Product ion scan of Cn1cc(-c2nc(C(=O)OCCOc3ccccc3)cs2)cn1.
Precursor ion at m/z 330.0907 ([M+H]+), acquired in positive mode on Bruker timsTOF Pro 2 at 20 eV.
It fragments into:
192.0234	1000
330.0912	273
210.0335	76
121.0652	74
236.0496	34
Collision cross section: 171.7
